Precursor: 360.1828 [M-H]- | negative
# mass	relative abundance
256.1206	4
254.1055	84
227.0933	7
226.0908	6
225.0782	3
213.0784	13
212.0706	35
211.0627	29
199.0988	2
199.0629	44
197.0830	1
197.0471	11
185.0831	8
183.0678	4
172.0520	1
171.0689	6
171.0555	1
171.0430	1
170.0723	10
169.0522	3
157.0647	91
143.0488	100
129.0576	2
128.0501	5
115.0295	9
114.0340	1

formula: C21H23N5O
precursor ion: C21H22N5O-
fragments: 254.1055 C13H12N5O-, 157.0647 C11H9O-, 143.0488 C10H7O-
smiles: O=C(c1ccc(-c2ncn[nH]2)cc1)N1CCN(Cc2ccccc2C)CC1
instrument: Bruker timsTOF Pro 2
collision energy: 60 eV
ccs: 204.3
